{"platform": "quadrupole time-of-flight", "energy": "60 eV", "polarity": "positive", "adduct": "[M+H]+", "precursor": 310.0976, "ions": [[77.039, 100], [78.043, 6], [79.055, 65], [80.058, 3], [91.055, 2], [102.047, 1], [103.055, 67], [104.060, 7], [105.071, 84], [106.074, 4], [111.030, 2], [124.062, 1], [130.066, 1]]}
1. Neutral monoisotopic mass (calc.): 309.0896
2. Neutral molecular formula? C12H15N5O3S
3. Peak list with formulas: 105.071 C8H9+, 103.055 C8H7+, 77.039 C6H5+
4. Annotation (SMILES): n1nc(C(=O)NC)c(NS(=O)(=O)c2ccc(C)c(C)c2)[nH]1
